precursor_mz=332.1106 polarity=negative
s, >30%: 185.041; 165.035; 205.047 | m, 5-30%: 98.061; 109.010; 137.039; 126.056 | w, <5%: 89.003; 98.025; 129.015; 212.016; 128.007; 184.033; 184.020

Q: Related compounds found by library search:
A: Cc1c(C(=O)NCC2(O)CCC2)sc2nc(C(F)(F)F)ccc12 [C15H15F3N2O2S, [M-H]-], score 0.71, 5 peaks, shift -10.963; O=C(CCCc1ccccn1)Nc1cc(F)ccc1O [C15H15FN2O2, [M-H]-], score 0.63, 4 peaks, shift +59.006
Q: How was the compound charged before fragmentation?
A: [M-H]-
Q: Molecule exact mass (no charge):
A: 333.1176
Q: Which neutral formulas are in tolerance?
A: C13H23N3O3S2 (-0.6 ppm), C18H17F2NO3 (+0.7 ppm), C21H16FNO2 (+4.1 ppm), C10H22ClF2N5OS (-6.9 ppm); 61 CHNOPSFCl formulas within 10 ppm
Q: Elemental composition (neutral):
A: C18H17F2NO3
Q: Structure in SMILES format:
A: O=C(NCC1(O)CCC1)c1cc(F)c(Oc2ccccc2)c(F)c1
Q: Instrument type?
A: Bruker timsTOF Pro 2
Q: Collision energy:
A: 40 eV
Q: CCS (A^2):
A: 182.3
